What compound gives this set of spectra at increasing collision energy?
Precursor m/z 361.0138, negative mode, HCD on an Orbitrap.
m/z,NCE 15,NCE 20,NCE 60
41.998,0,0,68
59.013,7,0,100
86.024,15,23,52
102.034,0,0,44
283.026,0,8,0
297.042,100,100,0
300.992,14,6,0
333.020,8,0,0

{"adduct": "[M-H]-", "fragments": "300.992 C15H7Cl2N2O-, 297.042 C16H10ClN2O2-, 41.998 CNO-", "formula": "C17H12Cl2N2O3", "smiles": "CC(=O)OC1N=C(c2ccccc2Cl)c2cc(Cl)ccc2NC1=O", "name": "Lorazepam acetate"}
